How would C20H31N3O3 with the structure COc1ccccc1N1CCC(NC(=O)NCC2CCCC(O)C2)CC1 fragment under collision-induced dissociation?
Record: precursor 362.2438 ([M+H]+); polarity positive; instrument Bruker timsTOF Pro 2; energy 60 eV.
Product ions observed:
120.045 (60), 121.054 (91), 134.061 (53), 136.077 (100), 147.069 (21), 162.093 (65), 174.093 (61), 190.124 (71)
Collision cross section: 191.3
